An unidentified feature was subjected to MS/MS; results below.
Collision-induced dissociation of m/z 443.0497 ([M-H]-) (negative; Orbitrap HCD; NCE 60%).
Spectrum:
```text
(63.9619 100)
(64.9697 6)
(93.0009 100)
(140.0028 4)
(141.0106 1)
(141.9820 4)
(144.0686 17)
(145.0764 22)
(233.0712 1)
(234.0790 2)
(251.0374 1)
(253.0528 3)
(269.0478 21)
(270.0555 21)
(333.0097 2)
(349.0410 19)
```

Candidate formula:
C18H21ClN2O5S2
Annotated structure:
CCS(=O)(=O)N1CCCc2cc(NS(=O)(=O)c3cc(Cl)ccc3OC)ccc21
